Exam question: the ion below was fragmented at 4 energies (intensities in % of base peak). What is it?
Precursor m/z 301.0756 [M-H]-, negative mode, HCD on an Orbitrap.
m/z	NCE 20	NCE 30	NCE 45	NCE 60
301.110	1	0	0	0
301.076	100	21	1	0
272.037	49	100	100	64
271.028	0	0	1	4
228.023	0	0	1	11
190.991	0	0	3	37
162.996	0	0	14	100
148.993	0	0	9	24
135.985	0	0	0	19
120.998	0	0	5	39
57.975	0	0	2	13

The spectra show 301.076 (C14H13N4O2S-) as the strongest signal at low energy, with 162.996 (C7H3N2OS-) taking its place at high energy.
Fragments: 272.037 C12H8N4O2S-, 228.023 C11H6N3OS-, 190.991 C8H3N2O2S-, 162.996 C7H3N2OS-, 120.998 C6H3NS-
Formula: C14H14N4O2S
Smiles: CCOc1ccc2nc(NC(=O)c3ccnn3C)sc2c1
